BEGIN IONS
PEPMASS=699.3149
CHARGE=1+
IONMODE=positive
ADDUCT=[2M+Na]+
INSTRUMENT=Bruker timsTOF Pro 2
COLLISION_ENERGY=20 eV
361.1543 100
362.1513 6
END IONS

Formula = C20H22N2O3
Rdbe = 11
